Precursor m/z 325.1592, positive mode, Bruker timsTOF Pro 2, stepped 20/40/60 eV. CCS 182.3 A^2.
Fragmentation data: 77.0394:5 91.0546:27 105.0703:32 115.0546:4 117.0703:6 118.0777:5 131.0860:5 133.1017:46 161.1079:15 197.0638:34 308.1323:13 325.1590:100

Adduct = [M+H]+
Neutral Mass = 324.1508
Precursor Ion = C16H25N2O3S+
Formula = C16H24N2O3S
Rdbe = 6
Groups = lactam; sulfonamide; benzene ring
Smiles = CC(C)(C)c1ccc(S(=O)(=O)NC2CCNC(=O)CC2)cc1
